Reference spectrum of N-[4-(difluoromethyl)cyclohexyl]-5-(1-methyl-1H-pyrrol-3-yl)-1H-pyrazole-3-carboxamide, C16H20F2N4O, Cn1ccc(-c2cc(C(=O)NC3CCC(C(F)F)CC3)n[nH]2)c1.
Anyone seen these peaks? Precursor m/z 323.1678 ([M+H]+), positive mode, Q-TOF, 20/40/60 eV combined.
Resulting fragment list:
strong: 118.0655 / 174.0669 [C9H8N3O+]
medium: 91.0545 [C7H7+] / 117.0578 / 119.0608 / 191.0936 [C9H11N4O+] / 323.1685 [C16H21F2N4O+]
weak: 92.0509 / 94.0653 [C6H8N+]
